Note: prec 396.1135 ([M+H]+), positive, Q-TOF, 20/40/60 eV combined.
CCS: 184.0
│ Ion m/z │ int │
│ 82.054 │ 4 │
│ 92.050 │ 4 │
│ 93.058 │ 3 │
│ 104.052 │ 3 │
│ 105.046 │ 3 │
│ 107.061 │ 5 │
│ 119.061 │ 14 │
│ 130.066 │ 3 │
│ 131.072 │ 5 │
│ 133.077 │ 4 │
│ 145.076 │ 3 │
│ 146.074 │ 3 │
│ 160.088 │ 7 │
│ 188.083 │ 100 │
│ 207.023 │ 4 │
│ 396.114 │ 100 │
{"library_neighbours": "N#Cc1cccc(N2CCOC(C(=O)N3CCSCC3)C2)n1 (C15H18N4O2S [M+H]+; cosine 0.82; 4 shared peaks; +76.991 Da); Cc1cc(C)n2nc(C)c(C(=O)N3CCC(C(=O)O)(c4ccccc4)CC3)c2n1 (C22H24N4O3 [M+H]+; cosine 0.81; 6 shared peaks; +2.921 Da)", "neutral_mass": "395.1052", "formula": "C19H17N5O3S", "smiles": "Cc1cc(Oc2ccc(NS(=O)(=O)c3cnn(-c4ccccc4)c3)cc2)n[nH]1", "name": "N-{4-[(5-methyl-1H-pyrazol-3-yl)oxy]phenyl}-1-phenyl-1H-pyrazole-4-sulfonamide"}
